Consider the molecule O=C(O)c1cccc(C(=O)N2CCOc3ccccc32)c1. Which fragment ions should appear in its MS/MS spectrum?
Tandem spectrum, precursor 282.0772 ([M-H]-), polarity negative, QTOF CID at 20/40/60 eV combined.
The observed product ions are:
Mass;height (%);label
107.0353;3;
108.0423;4;
108.0455;5;C6H6NO-
118.0292;4;C7H4NO-
132.0454;6;C8H6NO-
134.0239;7;C7H4NO2-
134.0620;9;C8H8NO-
238.0866;100;C15H12NO2-
282.0789;17;C16H12NO4-
Collision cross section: 178.1
